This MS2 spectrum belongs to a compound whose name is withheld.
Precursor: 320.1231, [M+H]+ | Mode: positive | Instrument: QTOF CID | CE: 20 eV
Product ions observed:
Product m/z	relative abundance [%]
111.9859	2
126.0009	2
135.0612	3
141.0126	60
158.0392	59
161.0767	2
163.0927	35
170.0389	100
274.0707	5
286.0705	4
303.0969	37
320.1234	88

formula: C16H18FN3OS
smiles: CC1CCN(C(=O)c2csc(CN)n2)C1c1cccc(F)c1
